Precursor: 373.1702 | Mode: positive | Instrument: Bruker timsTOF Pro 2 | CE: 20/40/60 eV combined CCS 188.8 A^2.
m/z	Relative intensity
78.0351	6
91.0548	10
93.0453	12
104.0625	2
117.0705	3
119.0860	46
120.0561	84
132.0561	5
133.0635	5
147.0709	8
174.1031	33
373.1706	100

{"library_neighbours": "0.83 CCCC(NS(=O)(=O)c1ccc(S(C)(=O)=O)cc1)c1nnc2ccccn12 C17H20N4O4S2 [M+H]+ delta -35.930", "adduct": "[M+H]+", "formula": "C19H24N4O2S", "fragments": "174.1031 C10H12N3+; 132.0561 C7H6N3+; 120.0561 C6H6N3+; 119.0860 C9H11+; 117.0705 C9H9+", "groups": "sulfonamide; benzene ring; pyridine", "smiles": "CCCC(NS(=O)(=O)c1c(C)cc(C)cc1C)c1nnc2ccccn12"}
